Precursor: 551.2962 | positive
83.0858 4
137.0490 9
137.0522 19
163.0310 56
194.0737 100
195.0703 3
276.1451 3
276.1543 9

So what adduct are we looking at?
[2M+H]+
What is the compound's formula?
C15H18FN3O
Q: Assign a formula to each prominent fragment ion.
137.0490 C7H6FN2+; 83.0858 C6H11+
Connectivity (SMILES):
c1(C(=O)N(C)C2(C)CCCC2)ccc2[nH]cnc2c1F
Instrument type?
Bruker timsTOF Pro 2
Energy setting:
60 eV
CCS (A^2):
227.4
